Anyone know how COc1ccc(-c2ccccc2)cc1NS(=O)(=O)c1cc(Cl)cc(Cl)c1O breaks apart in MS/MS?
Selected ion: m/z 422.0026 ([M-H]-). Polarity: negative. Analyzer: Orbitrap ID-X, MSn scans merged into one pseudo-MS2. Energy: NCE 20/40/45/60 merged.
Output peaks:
75.995:3 103.990:5 131.954:2[C5H2Cl2-] 159.949:18 160.957:8[C6H3Cl2O-] 175.944:100 223.910:3[C6H2Cl2O3S-] 343.016:2 422.001:99[C19H14Cl2NO4S-]
